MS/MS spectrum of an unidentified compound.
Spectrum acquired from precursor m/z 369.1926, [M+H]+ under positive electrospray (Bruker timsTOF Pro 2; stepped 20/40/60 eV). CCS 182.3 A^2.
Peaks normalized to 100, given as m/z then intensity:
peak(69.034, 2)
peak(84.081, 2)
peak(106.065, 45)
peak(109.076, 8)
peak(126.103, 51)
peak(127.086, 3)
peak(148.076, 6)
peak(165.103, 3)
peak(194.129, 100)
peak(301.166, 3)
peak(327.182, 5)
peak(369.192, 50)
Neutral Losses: C2H2O (ketene) to 327.182
Formula: C20H24N4O3
Smiles: c1cc(NC(C)=O)ccc1CC(=O)N1CCCC(c2noc(C3CC3)n2)C1
